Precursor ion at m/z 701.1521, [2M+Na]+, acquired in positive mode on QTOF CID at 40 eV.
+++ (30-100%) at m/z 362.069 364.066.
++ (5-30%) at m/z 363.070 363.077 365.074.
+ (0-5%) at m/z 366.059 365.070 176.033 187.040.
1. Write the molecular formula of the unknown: C15H18ClN3O2S
